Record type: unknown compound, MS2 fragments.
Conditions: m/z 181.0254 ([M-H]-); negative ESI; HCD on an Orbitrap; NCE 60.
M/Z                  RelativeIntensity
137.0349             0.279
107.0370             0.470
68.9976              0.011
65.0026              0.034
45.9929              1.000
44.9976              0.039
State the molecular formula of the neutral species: C7H6N2O4. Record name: 2-AMINO-5-NITROBENZOIC ACID. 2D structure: c1cc([N+](=O)[O-])cc(C(=O)O)c1N.
